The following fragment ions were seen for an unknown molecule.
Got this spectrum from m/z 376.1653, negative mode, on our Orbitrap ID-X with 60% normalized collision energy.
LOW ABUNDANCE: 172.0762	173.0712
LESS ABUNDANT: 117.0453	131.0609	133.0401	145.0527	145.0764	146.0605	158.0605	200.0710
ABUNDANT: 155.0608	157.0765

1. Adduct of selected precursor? [M-H]-
2. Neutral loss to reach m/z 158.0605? C12H14N2O2
3. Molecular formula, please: C22H23N3O3
4. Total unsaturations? 13
5. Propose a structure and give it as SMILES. O=C1Cc2cc(CCCC(=O)Nc3ccccc3N3CCCC3=O)ccc2N1
